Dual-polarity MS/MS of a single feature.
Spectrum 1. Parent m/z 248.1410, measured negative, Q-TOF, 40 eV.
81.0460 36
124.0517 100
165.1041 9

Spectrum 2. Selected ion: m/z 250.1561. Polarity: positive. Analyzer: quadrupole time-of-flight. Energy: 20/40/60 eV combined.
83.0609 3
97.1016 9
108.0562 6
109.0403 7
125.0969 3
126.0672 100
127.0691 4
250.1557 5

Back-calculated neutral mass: 249.1483 from 248.1410 as [M-H]-; 249.1488 from 250.1561 as [M+H]+.
Which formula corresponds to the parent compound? C13H19N3O2
Note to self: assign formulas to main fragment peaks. from the [M-H]- precursor, 124.0517 C5H6N3O-, 81.0460 C4H5N2-
Inferred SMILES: Cc1cc(NC(=O)CC2CCCCC2)nc(=O)[nH]1
